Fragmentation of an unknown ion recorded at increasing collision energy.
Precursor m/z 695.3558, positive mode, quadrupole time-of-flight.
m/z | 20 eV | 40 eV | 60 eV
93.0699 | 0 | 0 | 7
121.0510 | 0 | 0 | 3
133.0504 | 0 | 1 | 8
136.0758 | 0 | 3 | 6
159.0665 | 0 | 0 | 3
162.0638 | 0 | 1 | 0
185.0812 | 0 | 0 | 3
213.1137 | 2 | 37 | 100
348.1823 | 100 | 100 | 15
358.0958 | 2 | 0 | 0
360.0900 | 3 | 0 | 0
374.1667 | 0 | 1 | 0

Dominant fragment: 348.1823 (C20H22N5O+) at low energy, 213.1137 (C12H13N4+) at high energy.
Precursor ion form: [2M+H]+
Q: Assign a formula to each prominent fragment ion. 348.1823 C20H22N5O+; 213.1137 C12H13N4+
Assigned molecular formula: C20H21N5O
SMILES: CN(C(=O)c1ccccc1)C1CC2CCC(C1)N2c1cnc(C#N)cn1
